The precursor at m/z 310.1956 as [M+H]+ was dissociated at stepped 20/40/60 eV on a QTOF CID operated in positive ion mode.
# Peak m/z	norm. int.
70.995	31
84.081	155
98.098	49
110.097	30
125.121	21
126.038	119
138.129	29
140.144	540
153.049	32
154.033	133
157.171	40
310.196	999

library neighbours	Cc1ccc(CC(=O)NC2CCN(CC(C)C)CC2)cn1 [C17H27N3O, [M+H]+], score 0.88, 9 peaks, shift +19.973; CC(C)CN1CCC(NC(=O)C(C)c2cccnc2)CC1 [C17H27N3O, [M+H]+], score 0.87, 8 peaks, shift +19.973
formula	C16H27N3OS
diagnostic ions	84.081 = tetrahydropyridinium (piperidine type)
smiles	CCc1nc(CC(=O)NC2CCN(CC(C)C)CC2)cs1
